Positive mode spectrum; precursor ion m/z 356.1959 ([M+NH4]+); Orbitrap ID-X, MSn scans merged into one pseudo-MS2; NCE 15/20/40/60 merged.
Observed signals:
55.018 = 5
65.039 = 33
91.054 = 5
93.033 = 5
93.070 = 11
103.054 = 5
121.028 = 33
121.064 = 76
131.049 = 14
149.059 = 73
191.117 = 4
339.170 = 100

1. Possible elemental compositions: C10H20F2N8O3 (-1.7 ppm), C20H25ClF2 (+2.3 ppm), C20H22N2O3 (-2.9 ppm), C14H27ClN2O5 (+3.6 ppm); 22 CHNOPSFCl formulas within 5 ppm
2. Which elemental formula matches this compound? C20H22N2O3
3. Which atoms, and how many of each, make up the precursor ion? C20H26N3O3+
4. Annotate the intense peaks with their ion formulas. 339.170 C20H23N2O3+, 149.059 C9H9O2+, 131.049 C9H7O+, 121.064 C8H9O+, 121.028 C7H5O2+, 93.070 C7H9+, 65.039 C5H5+, 55.018 C3H3O+
5. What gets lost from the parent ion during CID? H3N (ammonia from the adduct) to 339.170
6. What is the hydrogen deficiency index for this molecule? 11
7. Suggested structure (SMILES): CCOc1ccccc1C(=O)Nc1ccc(C)c(N2CCCC2=O)c1
